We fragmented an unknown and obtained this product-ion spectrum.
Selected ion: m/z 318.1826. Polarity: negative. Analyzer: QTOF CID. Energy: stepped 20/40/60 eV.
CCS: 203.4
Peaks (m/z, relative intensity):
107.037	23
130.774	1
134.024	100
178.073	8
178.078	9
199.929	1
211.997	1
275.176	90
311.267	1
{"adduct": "[M-H]-", "neutral_losses": "CHNO (isocyanic acid) to 275.176", "formula": "C17H25N3O3", "smiles": "CC(NC(N)=O)C(=O)Nc1ccc(OCC2CCCCC2)cc1", "name": "2-(carbamoylamino)-N-[4-(cyclohexylmethoxy)phenyl]propanamide"}
